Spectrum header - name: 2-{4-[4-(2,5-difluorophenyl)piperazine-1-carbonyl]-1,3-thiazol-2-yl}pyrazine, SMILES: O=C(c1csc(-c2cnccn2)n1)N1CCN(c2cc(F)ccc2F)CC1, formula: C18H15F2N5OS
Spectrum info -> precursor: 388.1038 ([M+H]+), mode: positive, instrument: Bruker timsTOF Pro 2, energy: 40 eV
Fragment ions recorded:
HIGH, > 30 %: 190.007 | MID, 5–30 %: 162.013, 345.063 | LOW, ≤ 5 %: 189.024, 208.018, 233.050, 259.065
